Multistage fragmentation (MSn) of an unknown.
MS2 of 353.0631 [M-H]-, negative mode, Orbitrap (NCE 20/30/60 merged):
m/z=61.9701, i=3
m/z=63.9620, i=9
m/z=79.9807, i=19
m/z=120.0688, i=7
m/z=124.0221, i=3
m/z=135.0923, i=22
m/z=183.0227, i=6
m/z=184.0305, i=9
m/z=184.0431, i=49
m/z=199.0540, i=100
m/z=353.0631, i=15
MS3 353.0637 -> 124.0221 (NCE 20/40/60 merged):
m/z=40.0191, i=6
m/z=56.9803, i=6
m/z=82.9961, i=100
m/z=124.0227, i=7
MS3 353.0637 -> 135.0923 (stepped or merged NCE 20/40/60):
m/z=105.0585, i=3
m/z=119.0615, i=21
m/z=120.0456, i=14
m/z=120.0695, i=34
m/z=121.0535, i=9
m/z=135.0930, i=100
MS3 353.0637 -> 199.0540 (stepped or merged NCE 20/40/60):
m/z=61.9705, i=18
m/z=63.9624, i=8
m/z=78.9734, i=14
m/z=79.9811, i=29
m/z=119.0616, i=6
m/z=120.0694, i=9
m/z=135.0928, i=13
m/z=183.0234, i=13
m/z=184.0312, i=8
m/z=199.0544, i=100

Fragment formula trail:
C15H17N2O4S2- -(C9H11NO4S)-> C6H6NS-
C15H17N2O4S2- -(C7H6O2S)-> C8H11N2O2S-
{"formula": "C15H18N2O4S2", "name": "3-[3-(dimethylamino)benzenesulfonamido]-3-(thiophen-2-yl)propanoic acid", "smiles": "CN(C)c1cccc(S(=O)(=O)NC(CC(=O)O)c2cccs2)c1"}
